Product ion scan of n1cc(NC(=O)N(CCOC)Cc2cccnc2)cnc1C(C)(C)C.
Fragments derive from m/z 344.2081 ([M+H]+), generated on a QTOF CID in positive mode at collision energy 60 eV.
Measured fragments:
[163.0744, 1.000] [178.0979, 0.939][C9H12N3O+] [148.0510, 0.661][C7H6N3O+] [162.0666, 0.392][C8H8N3O+] [122.0354, 0.355][C5H4N3O+] [94.0656, 0.254][C6H8N+] [135.0431, 0.253] [92.0502, 0.235][C6H6N+] [137.0714, 0.135][C7H9N2O+] [95.0243, 0.073][C4H3N2O+] [151.0871, 0.062][C8H11N2O+] [134.0358, 0.045] [80.0502, 0.040][C5H6N+] [108.0690, 0.036][C6H8N2+] [108.0815, 0.025] [65.0392, 0.022]
CCS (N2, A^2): 192.0
